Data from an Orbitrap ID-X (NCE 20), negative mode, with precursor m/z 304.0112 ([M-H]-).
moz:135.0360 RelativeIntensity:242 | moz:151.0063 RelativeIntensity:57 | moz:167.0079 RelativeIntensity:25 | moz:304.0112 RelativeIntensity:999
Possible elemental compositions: C8H10F3NO6S (+1.3 ppm), C14H9ClFN3S (-1.6 ppm), C11H7ClF3N3O2 (+1.9 ppm), C8H12N5O2PS2 (+4.8 ppm); 30 CHNOPSFCl formulas within 5 ppm. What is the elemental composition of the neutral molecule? C14H9ClFN3S. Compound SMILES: n1nc(Nc2ccc(F)cc2)sc1-c1ccc(Cl)cc1.
